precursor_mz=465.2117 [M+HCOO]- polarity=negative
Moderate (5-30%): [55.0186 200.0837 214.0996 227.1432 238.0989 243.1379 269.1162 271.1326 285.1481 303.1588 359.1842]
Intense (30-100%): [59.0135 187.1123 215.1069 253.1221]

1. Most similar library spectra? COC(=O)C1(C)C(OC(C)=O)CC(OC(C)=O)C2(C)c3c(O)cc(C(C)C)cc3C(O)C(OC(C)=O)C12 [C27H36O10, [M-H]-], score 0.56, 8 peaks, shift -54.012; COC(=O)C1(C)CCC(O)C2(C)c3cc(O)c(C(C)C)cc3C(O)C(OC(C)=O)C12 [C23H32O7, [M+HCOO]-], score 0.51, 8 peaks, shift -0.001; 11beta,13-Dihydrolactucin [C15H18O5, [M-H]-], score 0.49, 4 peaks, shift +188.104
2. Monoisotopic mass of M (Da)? 420.2148
3. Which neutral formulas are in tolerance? C23H32O7 (-3.1 ppm), C19H33F5O2S (+3.2 ppm), C14H34FN4O7P (-3.4 ppm); 52 CHNOPSFCl formulas within 5 ppm
4. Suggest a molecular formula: C23H32O7
5. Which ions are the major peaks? 359.1842 C21H27O5-, 271.1326 C17H19O3-, 253.1221 C17H17O2-, 238.0989 C16H14O2-, 215.1069 C14H15O2-, 200.0837 C13H12O2-, 187.1123 C13H15O-, 59.0135 C2H3O2-
6. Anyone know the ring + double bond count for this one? 8
7. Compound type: Prenol lipids / Diterpenoids
8. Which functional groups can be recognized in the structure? ester; phenol; alcohol; methoxy; benzene ring
9. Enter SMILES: COC(=O)C1(C)CCC(O)C2(C)c3c(O)cc(C(C)C)cc3C(O)C(OC(C)=O)C12
10. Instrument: Orbitrap ID-X
11. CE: NCE 60
